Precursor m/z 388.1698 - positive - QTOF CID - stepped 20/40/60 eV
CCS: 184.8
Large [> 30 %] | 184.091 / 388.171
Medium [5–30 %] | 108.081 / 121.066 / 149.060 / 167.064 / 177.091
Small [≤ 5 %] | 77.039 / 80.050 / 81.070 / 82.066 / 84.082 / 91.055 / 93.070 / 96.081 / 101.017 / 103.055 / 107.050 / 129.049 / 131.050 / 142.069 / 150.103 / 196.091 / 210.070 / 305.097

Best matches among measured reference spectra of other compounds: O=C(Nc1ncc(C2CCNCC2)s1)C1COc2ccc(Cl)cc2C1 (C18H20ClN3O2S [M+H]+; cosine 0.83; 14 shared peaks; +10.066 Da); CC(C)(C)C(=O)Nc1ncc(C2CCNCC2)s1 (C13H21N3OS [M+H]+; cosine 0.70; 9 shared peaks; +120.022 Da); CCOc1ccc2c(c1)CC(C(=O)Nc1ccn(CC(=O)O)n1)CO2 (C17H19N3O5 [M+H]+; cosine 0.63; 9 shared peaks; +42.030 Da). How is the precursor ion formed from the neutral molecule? [M+H]+. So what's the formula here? C20H25N3O3S. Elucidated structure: CCOc1ccc2c(c1)CC(C(=O)Nc1ncc(C3CCNCC3)s1)CO2. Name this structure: 6-ethoxy-N-[5-(piperidin-4-yl)-1,3-thiazol-2-yl]-3,4-dihydro-2H-1-benzopyran-3-carboxamide.
